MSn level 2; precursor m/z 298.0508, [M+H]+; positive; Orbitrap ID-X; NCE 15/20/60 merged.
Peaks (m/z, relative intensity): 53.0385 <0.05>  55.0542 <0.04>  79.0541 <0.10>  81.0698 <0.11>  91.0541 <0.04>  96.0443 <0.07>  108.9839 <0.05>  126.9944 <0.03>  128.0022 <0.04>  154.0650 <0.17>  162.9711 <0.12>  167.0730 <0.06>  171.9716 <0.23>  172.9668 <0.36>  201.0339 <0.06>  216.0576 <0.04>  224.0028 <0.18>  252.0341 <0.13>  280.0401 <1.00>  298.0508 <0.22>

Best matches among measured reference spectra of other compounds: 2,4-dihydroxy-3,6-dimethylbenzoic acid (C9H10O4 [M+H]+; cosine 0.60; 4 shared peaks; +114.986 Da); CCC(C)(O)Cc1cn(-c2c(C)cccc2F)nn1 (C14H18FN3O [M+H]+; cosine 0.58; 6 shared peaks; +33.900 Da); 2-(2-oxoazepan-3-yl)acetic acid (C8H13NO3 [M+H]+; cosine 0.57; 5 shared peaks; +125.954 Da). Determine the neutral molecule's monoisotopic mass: 297.0436. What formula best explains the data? C13H13Cl2N3O. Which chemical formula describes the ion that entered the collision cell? C13H14Cl2N3O+. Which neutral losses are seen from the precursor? H2O (water) to 280.0401. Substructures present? alcohol, benzene ring, aryl chloride. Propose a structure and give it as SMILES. OC1(Cc2cn(-c3ccc(Cl)c(Cl)c3)nn2)CCC1.
